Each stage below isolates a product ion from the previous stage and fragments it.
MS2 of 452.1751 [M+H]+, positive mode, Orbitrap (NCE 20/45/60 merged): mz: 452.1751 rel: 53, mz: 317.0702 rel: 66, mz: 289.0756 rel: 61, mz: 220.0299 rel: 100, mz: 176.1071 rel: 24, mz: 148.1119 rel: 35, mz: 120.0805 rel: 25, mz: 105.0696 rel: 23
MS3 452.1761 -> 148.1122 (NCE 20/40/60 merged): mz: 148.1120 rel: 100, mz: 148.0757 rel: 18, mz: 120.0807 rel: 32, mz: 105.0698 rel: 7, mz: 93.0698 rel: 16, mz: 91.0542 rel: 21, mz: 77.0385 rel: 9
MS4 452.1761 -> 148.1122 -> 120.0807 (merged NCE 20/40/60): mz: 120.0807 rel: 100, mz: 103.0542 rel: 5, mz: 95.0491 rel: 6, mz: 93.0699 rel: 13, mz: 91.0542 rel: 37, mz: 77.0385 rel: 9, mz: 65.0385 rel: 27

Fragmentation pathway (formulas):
C23H26N5O3S+ -(C13H12N4O3S)-> C10H14N+ -(C2H4)-> C8H10N+
Provide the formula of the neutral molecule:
C23H25N5O3S
Molecular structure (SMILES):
Cc1nc2c3cc(OC)c(OC)cc3nc(SCC(=O)N(CC)c3cccc(C)c3)n2n1
